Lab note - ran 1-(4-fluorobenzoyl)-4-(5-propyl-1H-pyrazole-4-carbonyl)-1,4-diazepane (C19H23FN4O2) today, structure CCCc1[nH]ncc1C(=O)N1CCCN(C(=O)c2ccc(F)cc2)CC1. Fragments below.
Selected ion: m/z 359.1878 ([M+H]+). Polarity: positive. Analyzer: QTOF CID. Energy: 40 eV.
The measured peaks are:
- ≤ 5 %: 109.0764 [C6H9N2+] 81.0447 [C4H5N2+]
- 5–30 %: 123.0245 [C7H4FO+] 119.0611 180.0823 [C10H11FNO+] 109.0399 [C5H5N2O+] 223.1243 [C12H16FN2O+]
- > 30 %: 137.0715 [C7H9N2O+]
Ion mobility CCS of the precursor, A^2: 181.4
